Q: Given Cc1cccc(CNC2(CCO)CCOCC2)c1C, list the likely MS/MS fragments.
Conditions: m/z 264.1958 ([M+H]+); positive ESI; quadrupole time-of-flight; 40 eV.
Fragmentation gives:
mz	Abundance
77.0387	8
79.0544	7
81.0701	10
91.0544	15
93.0699	5
103.0546	3
104.0617	3
117.0700	4
119.0859	100
CCS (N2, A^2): 162.5
